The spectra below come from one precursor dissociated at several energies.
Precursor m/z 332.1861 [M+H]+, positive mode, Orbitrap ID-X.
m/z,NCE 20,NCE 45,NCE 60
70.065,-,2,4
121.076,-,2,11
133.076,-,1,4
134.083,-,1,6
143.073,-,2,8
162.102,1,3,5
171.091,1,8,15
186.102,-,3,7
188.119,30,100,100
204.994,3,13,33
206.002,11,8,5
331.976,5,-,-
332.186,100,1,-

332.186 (C20H22N5+) dominates at low energy and 188.119 (C11H14N3+) at high energy.
Question: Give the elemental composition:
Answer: C20H21N5
Question: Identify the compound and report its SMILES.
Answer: c1ccc2c(N3CCN(c4ccc(C5CC5)nn4)CC3)ccnc2c1
